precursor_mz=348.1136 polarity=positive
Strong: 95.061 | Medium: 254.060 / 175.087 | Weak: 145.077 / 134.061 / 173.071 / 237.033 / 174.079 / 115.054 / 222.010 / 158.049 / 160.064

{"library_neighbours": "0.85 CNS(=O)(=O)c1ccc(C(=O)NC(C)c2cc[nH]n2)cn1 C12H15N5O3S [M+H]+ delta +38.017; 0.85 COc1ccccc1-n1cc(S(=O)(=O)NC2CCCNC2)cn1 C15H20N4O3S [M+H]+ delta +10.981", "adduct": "[M+H]+", "candidate_formulas": "C15H17N5O3S (+3.2 ppm), C17H15F2N3O3 (-5.3 ppm), C10H18ClN9OS (+5.7 ppm), C12H19ClFN7S (-9.2 ppm); 81 CHNOPSFCl formulas within 10 ppm", "formula": "C15H17N5O3S", "groups": "methoxy; sulfonamide; benzene ring; imidazole; pyrazole", "smiles": "COc1ccccc1-n1cc(S(=O)(=O)NC(C)c2ncc[nH]2)cn1", "instrument": "Bruker timsTOF Pro 2", "collision_energy": "40 eV", "ccs": "185.7"}
